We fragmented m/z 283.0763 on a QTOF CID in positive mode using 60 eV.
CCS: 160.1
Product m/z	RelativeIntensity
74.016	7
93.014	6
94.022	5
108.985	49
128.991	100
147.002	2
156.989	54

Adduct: [M+H]+
Formula: C12H12ClFN4O
Smiles: CC(C)c1nnc(NC(=O)c2c(F)cccc2Cl)[nH]1
Name: 2-chloro-6-fluoro-N-[5-(propan-2-yl)-4H-1,2,4-triazol-3-yl]benzamide
